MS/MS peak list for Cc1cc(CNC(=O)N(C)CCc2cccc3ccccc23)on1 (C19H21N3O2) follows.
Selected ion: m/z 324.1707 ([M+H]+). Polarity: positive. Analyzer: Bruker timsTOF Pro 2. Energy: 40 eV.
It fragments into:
Strong: m/z 155.0862
Medium: m/z 154.0772, 153.0706
Weak: m/z 212.1076, 129.0703, 127.0550, 115.0546
CCS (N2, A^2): 167.7
